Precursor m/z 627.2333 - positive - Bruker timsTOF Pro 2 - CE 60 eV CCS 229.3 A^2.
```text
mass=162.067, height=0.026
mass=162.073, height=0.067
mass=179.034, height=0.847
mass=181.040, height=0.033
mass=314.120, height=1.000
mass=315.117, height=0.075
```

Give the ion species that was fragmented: [2M+H]+. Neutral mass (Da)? 313.1126. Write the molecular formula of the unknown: C15H17F2NO4. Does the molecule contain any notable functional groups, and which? carboxylic acid, amide, benzene ring, piperidine. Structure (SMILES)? O=C(O)COc1ccc(C(=O)N2CCC(C(F)F)CC2)cc1. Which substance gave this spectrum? 2-{4-[4-(difluoromethyl)piperidine-1-carbonyl]phenoxy}acetic acid.
